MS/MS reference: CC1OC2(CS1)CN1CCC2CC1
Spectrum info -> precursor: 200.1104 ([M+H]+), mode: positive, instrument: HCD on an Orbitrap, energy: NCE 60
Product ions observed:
126.091:100[C7H12NO+] 156.084:83[C8H14NS+] 200.111:36[C10H18NOS+] 93.070:31[C7H9+] 79.054:30[C6H7+] 44.050:29[C2H6N+] 82.065:24[C5H8N+] 109.089:21[C7H11N+] 113.042:20[C6H9S+] 122.096:17[C8H12N+] 110.096:17[C7H12N+] 56.049:16[C3H6N+] 108.081:15[C7H10N+] 85.011:14[C4H5S+] 127.058:12[C7H11S+] 91.054:12[C7H7+] 99.026:10[C5H7S+] 95.049:10[C6H7O+] 96.081:9[C6H10N+] 123.104:7[C8H13N+]
